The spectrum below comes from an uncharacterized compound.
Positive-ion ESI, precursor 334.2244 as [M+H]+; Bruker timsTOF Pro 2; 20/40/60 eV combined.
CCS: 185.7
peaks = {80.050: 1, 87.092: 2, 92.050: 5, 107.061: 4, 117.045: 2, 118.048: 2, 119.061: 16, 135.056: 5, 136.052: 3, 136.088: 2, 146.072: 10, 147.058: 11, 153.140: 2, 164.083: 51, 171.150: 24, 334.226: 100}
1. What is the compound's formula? C17H27N5O2
2. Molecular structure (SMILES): N1CCC(c2[nH]ncc2C(=O)N2CCN(C3CCCC3O)CC2)C1
